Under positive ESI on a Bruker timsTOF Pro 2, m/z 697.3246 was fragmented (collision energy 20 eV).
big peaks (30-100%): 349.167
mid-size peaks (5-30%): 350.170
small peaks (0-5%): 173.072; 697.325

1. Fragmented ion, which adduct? [2M+H]+
2. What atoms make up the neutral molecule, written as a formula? C20H20N4O2
3. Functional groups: amide, lactam, benzene ring, imidazole
4. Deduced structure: Cc1nc2cc(C(=O)Nc3ccccc3N3CCCC3=O)ccc2n1C
